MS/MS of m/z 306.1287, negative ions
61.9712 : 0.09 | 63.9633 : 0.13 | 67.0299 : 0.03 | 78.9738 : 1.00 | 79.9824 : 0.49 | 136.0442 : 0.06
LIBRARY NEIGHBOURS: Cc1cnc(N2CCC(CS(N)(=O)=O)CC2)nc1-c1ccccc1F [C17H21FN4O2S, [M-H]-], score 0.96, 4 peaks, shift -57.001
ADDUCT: [M-H]-
NEUTRAL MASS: 307.1354
FORMULA: C15H21N3O2S
SMILES: CCCCS(=O)(=O)NCc1ccccc1Cn1cccn1
INSTRUMENT: Bruker timsTOF Pro 2
COLLISION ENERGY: 60 eV
CCS: 172.3
